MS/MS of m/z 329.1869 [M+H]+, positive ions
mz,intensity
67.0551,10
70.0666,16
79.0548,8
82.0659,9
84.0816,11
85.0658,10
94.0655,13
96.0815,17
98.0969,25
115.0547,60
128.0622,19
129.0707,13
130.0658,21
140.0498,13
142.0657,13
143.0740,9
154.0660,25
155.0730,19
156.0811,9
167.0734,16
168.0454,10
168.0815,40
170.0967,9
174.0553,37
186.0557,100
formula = C19H24N2O3
smiles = C1(c2c[nH]c3ccc(C(=O)O)cc23)CCN(CC2CCCO2)CC1
instrument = Bruker timsTOF Pro 2
collision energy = 60 eV
ccs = 184.6
